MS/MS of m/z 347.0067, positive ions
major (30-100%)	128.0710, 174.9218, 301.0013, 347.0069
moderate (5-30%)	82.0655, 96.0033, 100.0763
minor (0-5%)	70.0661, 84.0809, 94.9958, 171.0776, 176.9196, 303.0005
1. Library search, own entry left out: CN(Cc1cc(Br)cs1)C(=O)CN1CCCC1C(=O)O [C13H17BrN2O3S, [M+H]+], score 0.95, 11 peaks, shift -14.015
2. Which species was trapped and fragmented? [M+H]+
3. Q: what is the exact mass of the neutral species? 345.9987
4. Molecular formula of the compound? C12H15BrN2O3S
5. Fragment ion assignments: 301.0013 C11H14BrN2OS+, 174.9218 C5H4BrS+, 171.0776 C7H11N2O3+, 128.0710 C6H10NO2+, 100.0763 C5H10NO+, 96.0033 C5H4S+, 82.0655 C5H8N+, 70.0661 C4H8N+
6. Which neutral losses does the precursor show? CH2O2 (formic acid (or H2O + CO)) to 301.0013
7. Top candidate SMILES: O=C(CN1CCCC1C(=O)O)NCc1cc(Br)cs1
8. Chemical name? 1-({[(4-bromothiophen-2-yl)methyl]carbamoyl}methyl)pyrrolidine-2-carboxylic acid
9. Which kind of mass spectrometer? Bruker timsTOF Pro 2
10. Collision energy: 20/40/60 eV combined
11. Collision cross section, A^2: 174.9
